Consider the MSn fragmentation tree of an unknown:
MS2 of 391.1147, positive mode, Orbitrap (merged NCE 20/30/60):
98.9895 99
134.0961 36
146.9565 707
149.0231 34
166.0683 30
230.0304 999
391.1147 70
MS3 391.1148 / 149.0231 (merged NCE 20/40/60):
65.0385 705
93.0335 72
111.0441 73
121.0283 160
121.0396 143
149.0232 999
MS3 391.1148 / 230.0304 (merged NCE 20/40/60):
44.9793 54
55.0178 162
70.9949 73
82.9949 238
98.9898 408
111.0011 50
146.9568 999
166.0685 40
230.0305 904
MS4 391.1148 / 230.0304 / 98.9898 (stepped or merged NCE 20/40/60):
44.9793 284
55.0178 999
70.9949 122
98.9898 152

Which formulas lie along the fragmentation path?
C19H23N2O3S2+, minus C10H11NO gives C9H12NO2S2+
1. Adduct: [M+H]+
2. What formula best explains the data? C19H22N2O3S2
3. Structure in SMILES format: O=C(C1CCCCN1S(=O)(=O)c1cccs1)N1CCc2ccccc2C1
